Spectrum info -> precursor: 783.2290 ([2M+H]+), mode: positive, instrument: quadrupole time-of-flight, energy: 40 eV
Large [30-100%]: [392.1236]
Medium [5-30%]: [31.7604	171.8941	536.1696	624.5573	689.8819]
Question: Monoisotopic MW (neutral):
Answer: 391.1114
Question: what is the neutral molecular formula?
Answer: C17H18FN5O3S
Question: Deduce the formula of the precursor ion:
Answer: C34H37F2N10O6S2+
